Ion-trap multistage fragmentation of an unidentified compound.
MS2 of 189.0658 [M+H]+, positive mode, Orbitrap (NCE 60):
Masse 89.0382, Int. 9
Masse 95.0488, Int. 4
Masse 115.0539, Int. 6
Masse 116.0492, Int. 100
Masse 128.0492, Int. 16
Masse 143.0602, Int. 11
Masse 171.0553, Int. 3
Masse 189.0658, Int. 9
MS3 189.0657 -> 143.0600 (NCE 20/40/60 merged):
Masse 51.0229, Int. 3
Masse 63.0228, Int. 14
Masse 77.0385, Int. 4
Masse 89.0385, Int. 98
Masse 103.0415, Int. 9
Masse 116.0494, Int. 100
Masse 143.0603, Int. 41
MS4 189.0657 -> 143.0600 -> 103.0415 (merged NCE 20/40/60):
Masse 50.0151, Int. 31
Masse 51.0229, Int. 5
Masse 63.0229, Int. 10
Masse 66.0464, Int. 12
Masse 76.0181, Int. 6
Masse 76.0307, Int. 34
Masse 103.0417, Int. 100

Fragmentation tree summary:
C10H9N2O2+ -(CH2O2)-> C9H7N2+ -(C2H2N)-> C7H5N+
Formula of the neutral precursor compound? C10H8N2O2. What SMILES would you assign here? O=C(O)c1cnc(-c2ccccc2)[nH]1. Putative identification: 2-phenyl-1H-imidazole-4-carboxylic acid.
